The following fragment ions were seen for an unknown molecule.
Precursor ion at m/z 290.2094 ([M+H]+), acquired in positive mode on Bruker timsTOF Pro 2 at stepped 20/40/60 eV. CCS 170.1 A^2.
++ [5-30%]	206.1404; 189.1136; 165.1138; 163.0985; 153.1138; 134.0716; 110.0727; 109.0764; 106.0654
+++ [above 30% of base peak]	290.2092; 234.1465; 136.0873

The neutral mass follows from [M+H]+ as 290.2094 - 1.0073 = 289.2021 Da.
Mass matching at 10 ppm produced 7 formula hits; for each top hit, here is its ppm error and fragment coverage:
C16H26F3N +1.3 ppm, 39%
C11H24FN7O -1.8 ppm, 18%
C14H23N7 +2.2 ppm, 93%
C13H27N3O4 +6.8 ppm, 55%
We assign C14H23N7, which fits the MS/MS peaks best (+2.2 ppm; RDBE = 7).
Here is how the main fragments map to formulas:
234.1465 C10H16N7+, loss of butene (C4H8)
165.1138 C8H13N4+, loss of C6H11N3
163.0985 C8H11N4+, loss of C6H13N3
153.1138 C7H13N4+, loss of C7H11N3
136.0873 C7H10N3+, loss of C7H14N4
134.0716 C7H8N3+, loss of C7H16N4
110.0727 C5H8N3+, loss of C9H16N4
109.0764 C6H9N2+, loss of C8H15N5
Structure: Cc1nc2n(n1)CC(NCc1cn(C(C)(C)C)nn1)CC2 (C14H23N7).
